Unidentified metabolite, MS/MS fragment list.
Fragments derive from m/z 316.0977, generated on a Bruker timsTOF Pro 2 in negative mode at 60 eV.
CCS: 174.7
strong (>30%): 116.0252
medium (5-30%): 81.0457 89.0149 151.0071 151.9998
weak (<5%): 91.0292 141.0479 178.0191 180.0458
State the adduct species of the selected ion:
[M-H]-
Predicted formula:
C15H16ClN5O
Translate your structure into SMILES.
Cn1cc(C2OCCCC2Nc2ncc(C#N)cc2Cl)cn1
